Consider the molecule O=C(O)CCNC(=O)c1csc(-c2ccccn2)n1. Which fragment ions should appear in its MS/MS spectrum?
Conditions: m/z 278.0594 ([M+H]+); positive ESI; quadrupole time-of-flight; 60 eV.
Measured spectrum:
| Ion m/z | I(rel) |
| ----- | ----- |
| 161.017 | 100 |
| 122.006 | 92 |
| 78.034 | 76 |
| 134.007 | 35 |
| 189.012 | 20 |
| 105.046 | 16 |
| 117.046 | 13 |
| 129.045 | 6 |
| 90.035 | 5 |
| 159.001 | 3 |
